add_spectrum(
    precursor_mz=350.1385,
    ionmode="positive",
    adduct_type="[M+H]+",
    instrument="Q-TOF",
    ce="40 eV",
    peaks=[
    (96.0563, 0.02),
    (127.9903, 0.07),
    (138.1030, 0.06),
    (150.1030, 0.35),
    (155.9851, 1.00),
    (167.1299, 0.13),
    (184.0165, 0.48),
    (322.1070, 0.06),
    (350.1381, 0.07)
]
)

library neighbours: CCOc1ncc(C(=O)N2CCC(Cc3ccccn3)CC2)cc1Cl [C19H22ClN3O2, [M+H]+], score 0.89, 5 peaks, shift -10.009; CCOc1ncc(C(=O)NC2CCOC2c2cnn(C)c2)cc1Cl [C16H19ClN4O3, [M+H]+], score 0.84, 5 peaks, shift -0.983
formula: C16H20ClN5O2
fragments: 184.0165 C8H7ClNO2+; 167.1299 C8H15N4+; 155.9851 C6H3ClNO2+; 150.1030 C8H12N3+; 127.9903 C5H3ClNO+
smiles: CCOc1ncc(C(=O)NCc2nnc3n2CCCCC3)cc1Cl
